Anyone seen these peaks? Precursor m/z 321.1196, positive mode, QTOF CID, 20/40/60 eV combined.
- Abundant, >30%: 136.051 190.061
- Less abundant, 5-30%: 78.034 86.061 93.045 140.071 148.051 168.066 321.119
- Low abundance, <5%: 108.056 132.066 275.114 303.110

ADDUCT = [M+H]+
FORMULA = C14H16N4O5
SMILES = O=C(O)C1COCCN1C(=O)CCn1nc2ccccn2c1=O
NAME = 4-(3-{3-oxo-2H,3H-[1,2,4]triazolo[4,3-a]pyridin-2-yl}propanoyl)morpholine-3-carboxylic acid
